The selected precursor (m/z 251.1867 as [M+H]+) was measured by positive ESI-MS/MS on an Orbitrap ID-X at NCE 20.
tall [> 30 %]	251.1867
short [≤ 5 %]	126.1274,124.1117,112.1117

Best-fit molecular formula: C13H22N4O. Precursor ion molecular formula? C13H23N4O+. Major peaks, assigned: 126.1274 C8H16N+; 112.1117 C7H14N+. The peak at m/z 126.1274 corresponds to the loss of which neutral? C5H7N3O. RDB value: 5. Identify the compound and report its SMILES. CCN1CCCC(CNC(=O)c2ccn(C)n2)C1. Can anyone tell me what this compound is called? N-[(1-ethylpiperidin-3-yl)methyl]-1-methyl-1H-pyrazole-3-carboxamide.
